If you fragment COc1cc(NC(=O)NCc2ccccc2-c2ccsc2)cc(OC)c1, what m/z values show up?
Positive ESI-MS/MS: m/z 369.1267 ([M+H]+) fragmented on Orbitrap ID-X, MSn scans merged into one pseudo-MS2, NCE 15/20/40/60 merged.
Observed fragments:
| mz | rel. int. |
| :-: | :-: |
| 173.042 | 100 |
| 197.092 | 38 |
| 129.070 | 32 |
| 180.066 | 27 |
| 44.979 | 26 |
| 128.062 | 17 |
| 369.126 | 14 |
| 209.092 | 9 |
| 154.086 | 7 |
| 122.036 | 5 |
| 192.065 | 3 |
| 149.047 | 3 |
